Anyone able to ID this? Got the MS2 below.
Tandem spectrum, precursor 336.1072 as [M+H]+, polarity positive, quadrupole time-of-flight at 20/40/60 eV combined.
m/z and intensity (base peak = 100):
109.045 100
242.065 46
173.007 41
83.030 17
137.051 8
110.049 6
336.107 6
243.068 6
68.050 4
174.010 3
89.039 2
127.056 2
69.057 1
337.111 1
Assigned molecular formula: C17H18FNO3S
What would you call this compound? (3S)-1-(3-fluoro-4-methylbenzenesulfonyl)-3-phenoxypyrrolidine
Elucidated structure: c1(S(=O)(=O)N2CCC(Oc3ccccc3)C2)ccc(C)c(F)c1
